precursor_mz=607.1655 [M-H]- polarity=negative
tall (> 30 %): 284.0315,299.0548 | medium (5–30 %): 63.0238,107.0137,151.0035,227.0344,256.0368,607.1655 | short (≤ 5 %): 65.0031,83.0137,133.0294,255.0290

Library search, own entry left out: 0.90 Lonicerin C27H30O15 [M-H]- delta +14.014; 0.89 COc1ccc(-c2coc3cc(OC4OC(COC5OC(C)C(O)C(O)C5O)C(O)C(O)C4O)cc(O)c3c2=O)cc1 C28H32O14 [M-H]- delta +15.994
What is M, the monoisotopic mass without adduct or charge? 608.1741
Formula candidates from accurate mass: C23H34FN4O10PS (+1.7 ppm), C28H32O15 (-2.2 ppm), C37H34ClO2PS (+3.6 ppm), C27H36ClF2O9P (-4.2 ppm); 469 CHNOPSFCl formulas within 5 ppm
Formula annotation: C28H32O15
Parent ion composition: C28H31O15-
Where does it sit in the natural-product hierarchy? Shikimates and Phenylpropanoids / Flavonoids
Structure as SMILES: COc1ccc(-c2cc(=O)c3c(O)cc(OC4OC(COC5OC(C)C(O)C(O)C5O)C(O)C(O)C4O)cc3o2)cc1O
Identify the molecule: diosmin
Which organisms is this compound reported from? Citrus reticulata, Citrus deliciosa and others
Instrument: Orbitrap ID-X, MSn scans merged into one pseudo-MS2
Collision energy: NCE 20/30/40/60 merged
